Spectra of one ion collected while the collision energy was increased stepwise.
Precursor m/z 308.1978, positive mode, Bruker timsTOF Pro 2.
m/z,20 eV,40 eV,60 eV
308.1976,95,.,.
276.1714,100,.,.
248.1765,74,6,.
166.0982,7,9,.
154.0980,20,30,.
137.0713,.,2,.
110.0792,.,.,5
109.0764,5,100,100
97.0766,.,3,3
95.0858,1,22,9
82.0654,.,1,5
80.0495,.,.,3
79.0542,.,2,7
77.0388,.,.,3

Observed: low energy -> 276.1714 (C15H22N3O2+) base peak; high energy -> 109.0764 (C6H9N2+) base peak.
1. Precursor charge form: [M+H]+
2. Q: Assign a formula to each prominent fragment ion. 276.1714 C15H22N3O2+, 248.1765 C14H22N3O+, 154.0980 C7H12N3O+, 109.0764 C6H9N2+, 95.0858 C7H11+
3. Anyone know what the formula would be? C16H25N3O3
4. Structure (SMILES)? COC(=O)C1(CNC(=O)Cn2nc(C)cc2C)CCCCC1
